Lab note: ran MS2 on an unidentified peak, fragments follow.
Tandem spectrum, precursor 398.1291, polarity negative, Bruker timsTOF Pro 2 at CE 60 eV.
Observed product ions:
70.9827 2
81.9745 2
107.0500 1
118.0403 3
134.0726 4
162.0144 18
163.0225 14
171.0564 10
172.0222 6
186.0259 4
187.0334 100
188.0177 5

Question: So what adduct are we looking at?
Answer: [M-H]-
Question: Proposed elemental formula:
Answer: C19H21N5O3S
Question: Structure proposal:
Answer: COc1ccc(C)cc1-c1csc(NC(=O)c2cn(CC3(C)COC3)nn2)n1
